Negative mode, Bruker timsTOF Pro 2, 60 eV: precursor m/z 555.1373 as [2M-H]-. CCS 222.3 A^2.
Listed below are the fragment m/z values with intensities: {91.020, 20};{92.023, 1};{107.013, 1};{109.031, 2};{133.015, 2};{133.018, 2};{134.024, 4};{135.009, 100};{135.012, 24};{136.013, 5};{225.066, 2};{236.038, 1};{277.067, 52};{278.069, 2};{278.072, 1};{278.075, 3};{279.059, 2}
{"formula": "C13H14N2O3S", "smiles": "Cc1nc(C)c(CNC(=O)c2c(O)cccc2O)s1"}
